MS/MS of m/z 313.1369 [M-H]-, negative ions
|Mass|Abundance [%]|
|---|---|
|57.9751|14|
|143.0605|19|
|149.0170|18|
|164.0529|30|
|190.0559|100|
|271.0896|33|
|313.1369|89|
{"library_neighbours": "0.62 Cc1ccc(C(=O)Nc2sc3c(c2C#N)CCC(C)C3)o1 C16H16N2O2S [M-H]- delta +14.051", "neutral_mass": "314.1453", "formula": "C18H22N2OS", "fragments": "271.0896 C15H15N2OS-; 190.0559 C10H10N2S-; 164.0529 C9H10NS-; 149.0170 C7H5N2S-", "groups": "amide, nitrile, thiophene", "smiles": "CC1CCc2c(sc(NC(=O)C3CC4CCC3C4)c2C#N)C1", "instrument": "Orbitrap ID-X", "collision_energy": "NCE 60"}
